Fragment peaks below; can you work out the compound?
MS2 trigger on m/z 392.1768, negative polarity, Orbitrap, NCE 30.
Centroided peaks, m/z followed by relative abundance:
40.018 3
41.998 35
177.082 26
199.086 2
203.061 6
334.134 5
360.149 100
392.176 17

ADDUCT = [M-H]-
FORMULA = C23H24FN3O2
SMILES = [nH]1cc(CCNC(=O)Cc2cn(CCOC)c3ccccc23)c2cc(F)ccc12
